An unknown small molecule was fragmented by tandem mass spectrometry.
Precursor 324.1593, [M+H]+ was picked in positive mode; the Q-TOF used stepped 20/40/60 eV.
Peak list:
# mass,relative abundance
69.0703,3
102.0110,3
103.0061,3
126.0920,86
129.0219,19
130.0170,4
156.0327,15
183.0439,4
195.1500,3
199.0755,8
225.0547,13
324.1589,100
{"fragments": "225.0547 C9H10ClN4O+, 199.0755 C8H12ClN4+, 183.0439 C7H8ClN4+, 156.0327 C6H7ClN3+, 126.0920 C7H12NO+", "formula": "C15H22ClN5O", "name": "4-(5-chloropyrimidin-4-yl)-N-cyclopentyl-N-methylpiperazine-1-carboxamide", "smiles": "CN(C(=O)N1CCN(c2ncncc2Cl)CC1)C1CCCC1"}
